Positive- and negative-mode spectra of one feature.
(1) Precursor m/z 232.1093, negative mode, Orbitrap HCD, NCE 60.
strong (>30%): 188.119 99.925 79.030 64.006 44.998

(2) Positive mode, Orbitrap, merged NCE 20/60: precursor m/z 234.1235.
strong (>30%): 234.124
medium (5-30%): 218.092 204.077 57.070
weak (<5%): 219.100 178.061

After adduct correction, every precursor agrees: 233.1166 from 232.1093 as [M-H]-; 233.1162 from 234.1235 as [M+H]+.
formula	C12H15N3O2
fragments	from the [M+H]+ precursor, 219.100 C11H13N3O2+, 218.092 C11H12N3O2+, 204.077 C10H10N3O2+, 57.070 C4H9+
smiles	Cn1nc(C(C)(C)C)c2cc(C(=O)O)cnc21
